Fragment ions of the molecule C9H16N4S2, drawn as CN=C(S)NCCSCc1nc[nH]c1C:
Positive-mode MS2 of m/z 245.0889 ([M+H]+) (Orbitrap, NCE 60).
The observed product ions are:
SMALL PEAKS at m/z 74.0057, 42.0338.
MID-SIZE PEAKS at m/z 117.0480, 61.0105, 54.0337, 44.0494.
BIG PEAKS at m/z 95.0602.
